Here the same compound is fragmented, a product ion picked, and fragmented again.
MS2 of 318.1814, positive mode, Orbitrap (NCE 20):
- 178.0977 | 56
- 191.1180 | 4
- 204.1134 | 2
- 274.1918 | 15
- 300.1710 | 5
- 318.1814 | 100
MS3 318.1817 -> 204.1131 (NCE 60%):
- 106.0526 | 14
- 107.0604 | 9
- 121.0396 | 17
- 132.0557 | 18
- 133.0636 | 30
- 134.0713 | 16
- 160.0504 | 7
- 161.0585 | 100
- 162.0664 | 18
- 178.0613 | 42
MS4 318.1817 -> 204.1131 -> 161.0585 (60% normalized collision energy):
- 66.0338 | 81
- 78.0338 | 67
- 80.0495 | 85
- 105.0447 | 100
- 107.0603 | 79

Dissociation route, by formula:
C17H24N3O3+ -(C6H10O2)-> C11H14N3O+ -(C3H7)-> C8H7N3O+
What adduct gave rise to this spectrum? [M+H]+. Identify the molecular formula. C17H23N3O3. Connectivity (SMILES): CC(C)Cc1ncc(NC(=O)C2(C(=O)O)CC3(CCC3)C2)cn1.
